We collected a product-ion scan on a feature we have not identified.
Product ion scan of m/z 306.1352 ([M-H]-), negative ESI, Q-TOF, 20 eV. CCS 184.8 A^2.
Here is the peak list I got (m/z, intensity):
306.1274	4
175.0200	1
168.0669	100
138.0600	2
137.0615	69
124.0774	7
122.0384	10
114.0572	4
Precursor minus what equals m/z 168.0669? C8H10O2
Elemental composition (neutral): C16H21NO5
How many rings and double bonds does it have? 7
Can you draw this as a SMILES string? COc1cc(C)ccc1OCCC(=O)N1CCC(C(=O)O)C1
What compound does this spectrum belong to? 1-[3-(2-methoxy-4-methylphenoxy)propanoyl]pyrrolidine-3-carboxylic acid
